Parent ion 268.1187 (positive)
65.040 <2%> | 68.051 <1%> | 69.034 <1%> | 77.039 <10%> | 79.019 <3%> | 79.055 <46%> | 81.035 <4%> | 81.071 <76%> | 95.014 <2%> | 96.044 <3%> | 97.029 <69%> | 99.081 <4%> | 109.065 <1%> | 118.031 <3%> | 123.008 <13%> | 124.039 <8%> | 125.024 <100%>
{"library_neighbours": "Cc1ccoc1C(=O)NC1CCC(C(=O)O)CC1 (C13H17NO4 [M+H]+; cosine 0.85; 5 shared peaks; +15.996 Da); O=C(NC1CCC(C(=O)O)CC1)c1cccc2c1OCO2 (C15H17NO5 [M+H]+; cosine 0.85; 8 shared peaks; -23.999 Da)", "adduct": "[M+H]+", "candidate_formulas": "C10H18FNO6 (-1.5 ppm), C13H17NO5 (+2.8 ppm), C6H15ClFN9 (-3.3 ppm), C14H18FNOS (+7.9 ppm); 15 CHNOPSFCl formulas within 10 ppm", "formula": "C13H17NO5", "fragments": "125.024 C6H5O3+, 123.008 C6H3O3+, 97.029 C5H5O2+, 81.071 C6H9+, 79.055 C6H7+", "smiles": "O=C(O)c1occc1CNC(=O)C1(O)CCCCC1", "instrument": "Bruker timsTOF Pro 2", "collision_energy": "60 eV", "ccs": "158.8"}
